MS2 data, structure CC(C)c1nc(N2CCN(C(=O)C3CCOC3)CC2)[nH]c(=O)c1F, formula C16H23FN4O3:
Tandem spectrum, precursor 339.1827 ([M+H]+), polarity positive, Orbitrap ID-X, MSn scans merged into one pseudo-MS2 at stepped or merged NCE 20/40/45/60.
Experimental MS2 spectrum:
above 30% of base peak: 182.072 198.104 241.146 339.183
5-30%: 41.038 43.054 65.038 71.049 99.044 149.023 167.049 183.080
